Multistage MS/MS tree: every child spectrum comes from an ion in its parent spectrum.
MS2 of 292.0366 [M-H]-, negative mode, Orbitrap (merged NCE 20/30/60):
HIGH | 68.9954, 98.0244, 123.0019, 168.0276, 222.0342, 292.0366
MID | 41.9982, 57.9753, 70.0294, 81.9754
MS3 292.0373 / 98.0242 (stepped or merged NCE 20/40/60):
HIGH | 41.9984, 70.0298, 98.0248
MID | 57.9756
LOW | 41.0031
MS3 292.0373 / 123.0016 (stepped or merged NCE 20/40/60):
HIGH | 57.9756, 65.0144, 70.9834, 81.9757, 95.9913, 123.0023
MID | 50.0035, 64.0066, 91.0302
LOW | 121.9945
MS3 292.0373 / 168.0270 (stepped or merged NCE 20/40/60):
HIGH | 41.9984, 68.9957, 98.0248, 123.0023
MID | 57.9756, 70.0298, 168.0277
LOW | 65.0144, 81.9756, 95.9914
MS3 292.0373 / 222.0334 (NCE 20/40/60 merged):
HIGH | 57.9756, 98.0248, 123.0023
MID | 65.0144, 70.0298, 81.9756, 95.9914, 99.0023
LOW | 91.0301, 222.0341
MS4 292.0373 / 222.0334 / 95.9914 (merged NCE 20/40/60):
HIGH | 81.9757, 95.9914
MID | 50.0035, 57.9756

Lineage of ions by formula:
C10H9F3N3O2S-, minus C6H5F3N2S gives C4H4NO2-
C10H9F3N3O2S-, minus CHF3 gives C9H8N3O2S-
{"formula": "C10H10F3N3O2S", "smiles": "OC(C)(CNC(=O)c1csc2cncn12)C(F)(F)F"}
